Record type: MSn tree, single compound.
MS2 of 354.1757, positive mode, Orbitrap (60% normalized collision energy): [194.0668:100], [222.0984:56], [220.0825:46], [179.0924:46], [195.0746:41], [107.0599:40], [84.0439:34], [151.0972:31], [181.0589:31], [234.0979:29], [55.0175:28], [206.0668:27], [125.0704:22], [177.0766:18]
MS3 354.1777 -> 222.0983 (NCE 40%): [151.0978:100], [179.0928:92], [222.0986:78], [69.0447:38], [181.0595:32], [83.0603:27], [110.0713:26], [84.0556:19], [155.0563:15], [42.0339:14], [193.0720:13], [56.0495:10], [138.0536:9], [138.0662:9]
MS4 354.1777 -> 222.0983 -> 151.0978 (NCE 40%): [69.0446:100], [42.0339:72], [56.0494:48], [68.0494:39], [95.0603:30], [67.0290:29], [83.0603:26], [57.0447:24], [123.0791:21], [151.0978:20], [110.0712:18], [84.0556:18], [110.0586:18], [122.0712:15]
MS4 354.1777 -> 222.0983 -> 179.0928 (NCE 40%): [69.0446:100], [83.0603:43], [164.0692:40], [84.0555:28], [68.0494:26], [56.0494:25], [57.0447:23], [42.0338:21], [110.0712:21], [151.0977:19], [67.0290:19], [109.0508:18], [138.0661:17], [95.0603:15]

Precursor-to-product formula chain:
C15H24N5O5+ -(C6H12O3)-> C9H12N5O2+ -(CHNO)-> C8H11N4O+
{"adduct": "[M+H]+", "formula": "C15H23N5O5", "smiles": "C=CCOCC(O)Cn1c(NCC(C)O)nc2c1c(=O)[nH]c(=O)n2C"}
